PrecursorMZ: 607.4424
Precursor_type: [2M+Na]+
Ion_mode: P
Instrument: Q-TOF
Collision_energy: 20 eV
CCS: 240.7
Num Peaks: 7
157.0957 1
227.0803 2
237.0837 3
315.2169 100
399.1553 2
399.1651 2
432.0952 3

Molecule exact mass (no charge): 292.2263
Composition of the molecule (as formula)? C16H28N4O
Formula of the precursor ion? C32H56N8NaO2+
Compute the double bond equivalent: 5
